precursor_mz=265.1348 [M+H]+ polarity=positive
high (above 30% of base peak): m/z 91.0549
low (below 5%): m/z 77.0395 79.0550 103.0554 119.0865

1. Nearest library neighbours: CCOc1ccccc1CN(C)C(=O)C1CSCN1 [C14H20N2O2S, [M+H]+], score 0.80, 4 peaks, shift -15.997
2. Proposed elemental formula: C17H16N2O
3. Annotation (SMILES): CC(C)(c1ccccc1)c1nc(-c2ccccc2)no1
4. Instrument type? Bruker timsTOF Pro 2
5. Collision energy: 60 eV
